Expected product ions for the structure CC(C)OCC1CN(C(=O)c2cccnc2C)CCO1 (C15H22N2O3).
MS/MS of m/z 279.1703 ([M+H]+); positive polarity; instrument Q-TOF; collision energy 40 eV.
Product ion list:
<mz>92.0499 94.0653 118.0868 120.0447 122.0604</mz>
<abundance>92.1 4.5 5.8 100.0 27.8</abundance>
<label>"C6H6N+" "C6H8N+" "C5H12NO2+" "C7H6NO+" "C7H8NO+"</label>
Ion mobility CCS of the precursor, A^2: 168.9
